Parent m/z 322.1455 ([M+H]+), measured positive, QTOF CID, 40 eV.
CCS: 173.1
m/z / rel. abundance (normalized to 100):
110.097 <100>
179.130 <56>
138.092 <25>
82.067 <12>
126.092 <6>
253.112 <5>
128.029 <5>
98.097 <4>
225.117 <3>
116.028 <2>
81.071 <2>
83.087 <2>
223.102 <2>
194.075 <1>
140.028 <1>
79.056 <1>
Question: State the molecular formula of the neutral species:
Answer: C13H19N7OS
Question: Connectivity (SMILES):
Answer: Cc1nnc(NC(=O)CN2CCCCC2Cn2cncn2)s1
